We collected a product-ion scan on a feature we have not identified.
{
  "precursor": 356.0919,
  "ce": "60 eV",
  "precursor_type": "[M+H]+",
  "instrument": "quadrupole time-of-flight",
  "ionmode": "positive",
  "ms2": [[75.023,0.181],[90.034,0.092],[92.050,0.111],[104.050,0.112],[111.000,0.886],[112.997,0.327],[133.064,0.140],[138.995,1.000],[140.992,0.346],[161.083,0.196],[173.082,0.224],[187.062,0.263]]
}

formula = C17H14ClN5O2
smiles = n1cn(-c2cccc(NC(=O)CNC(=O)c3ccccc3Cl)c2)cn1
